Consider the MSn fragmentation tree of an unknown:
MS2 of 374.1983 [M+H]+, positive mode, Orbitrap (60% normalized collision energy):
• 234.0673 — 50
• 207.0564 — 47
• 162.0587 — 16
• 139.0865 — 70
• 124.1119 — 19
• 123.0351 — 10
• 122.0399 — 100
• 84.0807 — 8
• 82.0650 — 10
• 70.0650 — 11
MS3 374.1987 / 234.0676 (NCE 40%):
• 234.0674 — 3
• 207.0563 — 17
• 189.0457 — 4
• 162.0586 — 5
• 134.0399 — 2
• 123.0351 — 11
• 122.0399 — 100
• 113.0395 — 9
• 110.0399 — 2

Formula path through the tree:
C19H25FN5O2+, minus C8H16N2 gives C11H9FN3O2+
1. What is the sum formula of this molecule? C19H24FN5O2
2. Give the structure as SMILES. NC(=O)C1CC(C(=O)N2CCC(N3CCCC3)C2)=NN1c1ccc(F)cc1
